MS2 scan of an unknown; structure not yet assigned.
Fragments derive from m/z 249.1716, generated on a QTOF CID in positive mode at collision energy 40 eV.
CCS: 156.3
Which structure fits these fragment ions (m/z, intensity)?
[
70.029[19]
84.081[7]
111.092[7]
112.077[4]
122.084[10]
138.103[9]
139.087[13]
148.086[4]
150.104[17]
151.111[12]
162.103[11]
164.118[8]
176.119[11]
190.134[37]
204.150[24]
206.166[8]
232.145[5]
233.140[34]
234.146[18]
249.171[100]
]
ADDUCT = [M+H]+
FORMULA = C13H20N4O
GROUPS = amide, aniline nitrogen, piperidine, pyrimidine
SMILES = CC(C)c1nccc(N2CCCC(C(N)=O)C2)n1
